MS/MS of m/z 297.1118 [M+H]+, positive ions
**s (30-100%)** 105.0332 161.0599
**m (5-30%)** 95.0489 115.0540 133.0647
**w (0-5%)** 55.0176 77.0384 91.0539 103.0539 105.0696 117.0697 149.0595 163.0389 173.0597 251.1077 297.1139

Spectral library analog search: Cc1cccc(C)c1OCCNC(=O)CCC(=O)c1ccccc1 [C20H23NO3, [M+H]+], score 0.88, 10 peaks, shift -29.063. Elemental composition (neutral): C18H16O4. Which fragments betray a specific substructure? 105.0332 = benzoyl. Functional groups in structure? ketone; benzene ring. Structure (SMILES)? O=C(CCC(=O)c1ccc2c(c1)OCCO2)c1ccccc1. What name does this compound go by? Dalosirvat. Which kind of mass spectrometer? Orbitrap ID-X. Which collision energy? NCE 20/30/60 merged.
